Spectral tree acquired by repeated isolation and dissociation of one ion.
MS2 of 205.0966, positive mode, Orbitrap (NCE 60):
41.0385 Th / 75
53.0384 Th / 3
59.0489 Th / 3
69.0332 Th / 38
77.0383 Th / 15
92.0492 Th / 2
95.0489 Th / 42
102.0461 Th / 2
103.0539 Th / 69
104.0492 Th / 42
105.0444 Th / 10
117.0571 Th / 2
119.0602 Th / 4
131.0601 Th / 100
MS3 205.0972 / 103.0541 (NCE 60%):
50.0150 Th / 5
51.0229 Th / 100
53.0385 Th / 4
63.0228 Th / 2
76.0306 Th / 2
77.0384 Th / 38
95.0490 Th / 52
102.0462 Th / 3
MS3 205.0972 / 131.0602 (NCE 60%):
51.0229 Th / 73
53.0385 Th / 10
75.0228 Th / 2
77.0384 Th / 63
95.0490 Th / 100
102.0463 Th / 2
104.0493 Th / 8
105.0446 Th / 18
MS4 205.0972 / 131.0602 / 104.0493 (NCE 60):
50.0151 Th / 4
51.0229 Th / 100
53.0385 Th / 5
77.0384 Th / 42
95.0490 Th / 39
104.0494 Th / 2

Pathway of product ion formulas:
C11H13N2O2+, minus C3H6O2 gives C8H7N2+, minus CHN gives C7H6N+
Adduct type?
[M+H]+
Which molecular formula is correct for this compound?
C11H12N2O2
Predicted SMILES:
CC(Cn1ncc2ccccc21)C(=O)O
